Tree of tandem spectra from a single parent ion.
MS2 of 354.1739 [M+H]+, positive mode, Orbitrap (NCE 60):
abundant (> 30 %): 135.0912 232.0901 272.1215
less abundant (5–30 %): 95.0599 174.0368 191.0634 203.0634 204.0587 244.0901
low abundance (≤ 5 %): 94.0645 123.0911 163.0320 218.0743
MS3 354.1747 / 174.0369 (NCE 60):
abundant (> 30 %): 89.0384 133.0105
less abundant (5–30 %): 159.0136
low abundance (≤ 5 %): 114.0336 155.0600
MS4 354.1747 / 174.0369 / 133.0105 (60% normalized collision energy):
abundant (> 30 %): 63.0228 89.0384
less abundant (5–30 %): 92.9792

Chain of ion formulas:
C19H24N5S+, minus C9H16N4 gives C10H8NS+, minus C2H3N gives C8H5S+
formula: C19H23N5S
smiles: Cc1cnn(CC2CN(c3nc(C)nc4sc5c(c34)CCCC5)C2)c1
